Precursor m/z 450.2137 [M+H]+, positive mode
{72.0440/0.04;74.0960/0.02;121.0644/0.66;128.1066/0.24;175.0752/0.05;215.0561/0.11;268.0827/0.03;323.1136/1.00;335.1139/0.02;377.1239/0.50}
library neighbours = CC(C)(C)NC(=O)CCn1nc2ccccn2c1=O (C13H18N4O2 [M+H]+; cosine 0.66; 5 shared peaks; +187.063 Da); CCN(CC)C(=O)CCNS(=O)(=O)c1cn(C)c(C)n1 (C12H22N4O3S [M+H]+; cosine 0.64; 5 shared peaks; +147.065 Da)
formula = C24H27N5O4
fragments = 377.1239 C20H17N4O4+; 323.1136 C17H15N4O3+; 215.0561 C10H7N4O2+; 128.1066 C7H14NO+; 121.0644 C8H9O+; 72.0440 C3H6NO+
smiles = CCC(C)NC(=O)CCn1c(=O)c2ccccc2n2c(=O)n(Cc3cccc(OC)c3)nc12
instrument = Orbitrap ID-X
collision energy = NCE 30%
